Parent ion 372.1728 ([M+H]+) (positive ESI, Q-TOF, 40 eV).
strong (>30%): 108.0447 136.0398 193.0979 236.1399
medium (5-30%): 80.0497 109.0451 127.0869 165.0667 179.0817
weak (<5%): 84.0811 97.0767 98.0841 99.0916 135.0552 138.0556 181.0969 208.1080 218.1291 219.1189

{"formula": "C20H22FN3O3", "smiles": "O=C(Cc1cccc(F)c1)N1CCCN(C(=O)c2ncoc2C2CC2)CC1"}
